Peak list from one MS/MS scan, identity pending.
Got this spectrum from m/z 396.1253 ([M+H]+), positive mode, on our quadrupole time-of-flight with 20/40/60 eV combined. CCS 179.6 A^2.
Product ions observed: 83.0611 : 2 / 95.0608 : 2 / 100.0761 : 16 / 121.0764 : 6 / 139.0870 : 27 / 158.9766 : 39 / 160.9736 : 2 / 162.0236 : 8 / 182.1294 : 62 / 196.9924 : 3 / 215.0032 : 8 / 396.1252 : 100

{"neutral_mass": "395.1167", "precursor_ion": "C19H24Cl2N3O2+", "fragments": "215.0032 C10H9Cl2O+, 182.1294 C9H16N3O+, 158.9766 C7H5Cl2+, 139.0870 C7H11N2O+, 100.0761 C5H10NO+", "diagnostic_ions": "100.0761 = methylene-morpholinium", "formula": "C19H23Cl2N3O2", "rdbe": "9", "groups": "amide, benzene ring, morpholine, pyrazole, aryl chloride", "smiles": "Cc1cnn(CC2CN(C(=O)CCCc3ccc(Cl)c(Cl)c3)CCO2)c1"}
